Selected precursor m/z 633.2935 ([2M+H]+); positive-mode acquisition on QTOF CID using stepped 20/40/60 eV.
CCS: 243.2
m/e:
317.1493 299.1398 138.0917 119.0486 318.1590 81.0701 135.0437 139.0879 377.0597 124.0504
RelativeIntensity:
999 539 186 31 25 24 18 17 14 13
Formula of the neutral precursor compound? C17H20N2O4. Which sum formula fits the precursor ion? C34H41N4O8+. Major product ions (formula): 317.1493 C17H21N2O4+, 299.1398 C17H19N2O3+, 138.0917 C8H12NO+. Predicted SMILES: CCC(NC(=O)Cc1ccc(C(=O)O)cc1)c1c(C)noc1C. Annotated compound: 4-({[1-(3,5-dimethyl-1,2-oxazol-4-yl)propyl]carbamoyl}methyl)benzoic acid.
